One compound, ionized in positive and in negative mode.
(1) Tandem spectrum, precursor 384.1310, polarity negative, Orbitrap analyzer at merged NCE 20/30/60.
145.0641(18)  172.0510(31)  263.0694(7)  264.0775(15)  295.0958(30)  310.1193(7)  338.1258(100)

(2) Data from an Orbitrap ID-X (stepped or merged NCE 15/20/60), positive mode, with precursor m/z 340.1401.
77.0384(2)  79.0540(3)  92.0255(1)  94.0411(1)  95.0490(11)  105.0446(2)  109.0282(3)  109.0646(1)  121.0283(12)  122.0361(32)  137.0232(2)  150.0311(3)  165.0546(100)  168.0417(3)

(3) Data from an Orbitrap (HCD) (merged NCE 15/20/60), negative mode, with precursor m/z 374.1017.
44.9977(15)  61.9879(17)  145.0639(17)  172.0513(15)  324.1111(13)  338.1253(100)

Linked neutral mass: 339.1328 from 384.1310 as [M+HCOO]-, 339.1328 from 340.1401 as [M+H]+, 339.1323 from 374.1017 as [M+Cl]-
Best-fit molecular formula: C17H17N5O3
What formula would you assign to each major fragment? from the [M+HCOO]- precursor, 338.1258 C17H16N5O3-
Connectivity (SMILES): COc1cccc(C(=O)Nc2ccc(C)c(-n3cnnn3)c2)c1OC
